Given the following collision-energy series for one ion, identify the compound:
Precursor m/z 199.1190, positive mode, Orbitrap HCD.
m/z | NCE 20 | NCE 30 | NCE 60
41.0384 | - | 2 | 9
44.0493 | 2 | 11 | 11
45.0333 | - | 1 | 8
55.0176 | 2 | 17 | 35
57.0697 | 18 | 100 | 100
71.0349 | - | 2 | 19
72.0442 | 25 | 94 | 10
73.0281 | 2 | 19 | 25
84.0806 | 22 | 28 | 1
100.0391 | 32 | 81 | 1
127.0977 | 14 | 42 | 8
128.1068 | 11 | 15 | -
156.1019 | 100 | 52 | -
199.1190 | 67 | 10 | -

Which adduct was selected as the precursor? [M+H]+
Q: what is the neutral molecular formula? C8H14N4O2
Best-matching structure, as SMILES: CC(C(=O)O)n1nnnc1C(C)(C)C
